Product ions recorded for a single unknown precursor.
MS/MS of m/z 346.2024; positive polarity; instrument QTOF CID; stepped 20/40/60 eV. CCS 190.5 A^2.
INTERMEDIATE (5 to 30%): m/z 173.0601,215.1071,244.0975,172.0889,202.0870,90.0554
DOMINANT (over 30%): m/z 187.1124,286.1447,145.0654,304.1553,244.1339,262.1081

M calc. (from [M+H]+): 346.2024 - 1.0073 = 345.1951 Da
Within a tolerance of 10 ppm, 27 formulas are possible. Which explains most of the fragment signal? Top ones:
C13H27N7O2S +1.2 ppm, 46%
C12H29ClFN5O3 +2.4 ppm, 50%
C11H29FN5O4P +2.9 ppm, 90%
C20H27NO4 +3.2 ppm, 100%
C10H25F2N7O4 +4.4 ppm, 79%
Given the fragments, C20H27NO4 is the most plausible formula (+3.2 ppm; RDBE 8).
Fragment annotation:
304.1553 C17H22NO4+, loss of propene (C3H6)
286.1447 C17H20NO3+, loss of C3H8O
262.1081 C14H16NO4+, loss of C6H12
244.1339 C15H18NO2+, loss of C5H10O2
244.0975 C14H14NO3+, loss of C6H14O
215.1071 C14H15O2+, loss of C6H13NO2
187.1124 C13H15O+, loss of C7H13NO3
173.0601 C11H9O2+, loss of C9H19NO2
145.0654 C10H9O+, loss of C10H19NO3
Fragment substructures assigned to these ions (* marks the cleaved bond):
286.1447 *C(=O)CCNC(=O)Cc1coc2cc(C)c(C(C)C)cc12
262.1081 *OC(=O)CCNC(=O)Cc1coc2cc(C)c(*)cc12
244.1339 *CNC(=O)Cc1coc2cc(C)c(C(C)C)cc12
244.0975 *C(=O)CCNC(=O)Cc1coc2cc(C)c(*)cc12
Our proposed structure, c12cc(C)c(C(C)C)cc1c(CC(=O)NCCC(=O)OC(C)C)co2, matches the formula C20H27NO4.
